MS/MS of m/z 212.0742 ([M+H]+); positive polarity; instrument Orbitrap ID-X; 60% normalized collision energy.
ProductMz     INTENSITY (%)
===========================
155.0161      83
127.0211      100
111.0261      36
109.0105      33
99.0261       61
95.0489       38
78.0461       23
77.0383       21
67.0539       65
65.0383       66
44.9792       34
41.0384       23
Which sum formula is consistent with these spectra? C10H13NO2S
What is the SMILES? CC(C)N1Cc2cc(C(=O)O)sc2C1
